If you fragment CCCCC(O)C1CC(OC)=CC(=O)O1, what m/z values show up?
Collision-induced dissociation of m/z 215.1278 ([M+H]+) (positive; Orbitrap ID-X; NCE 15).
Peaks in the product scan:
Mz: 85.065; abundance: 13
Mz: 137.096; abundance: 12
Mz: 141.055; abundance: 6
Mz: 151.112; abundance: 7
Mz: 153.128; abundance: 20
Mz: 169.123; abundance: 13
Mz: 197.118; abundance: 100
Mz: 215.128; abundance: 12
